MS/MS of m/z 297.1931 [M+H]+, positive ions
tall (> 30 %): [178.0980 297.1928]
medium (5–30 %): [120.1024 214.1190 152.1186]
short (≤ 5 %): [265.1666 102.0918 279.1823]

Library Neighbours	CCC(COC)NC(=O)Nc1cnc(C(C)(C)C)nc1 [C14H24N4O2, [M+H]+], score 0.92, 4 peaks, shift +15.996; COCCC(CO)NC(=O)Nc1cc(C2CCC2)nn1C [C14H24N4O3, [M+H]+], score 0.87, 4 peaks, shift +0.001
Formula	C14H24N4O3
Precursor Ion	C14H25N4O3+
Rdbe	5
Name	1-(2-tert-butylpyrimidin-5-yl)-3-(1-hydroxy-4-methoxybutan-2-yl)urea
Smiles	COCCC(CO)NC(=O)Nc1cnc(C(C)(C)C)nc1
Instrument	Bruker timsTOF Pro 2
Collision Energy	20 eV
Ccs	178.3
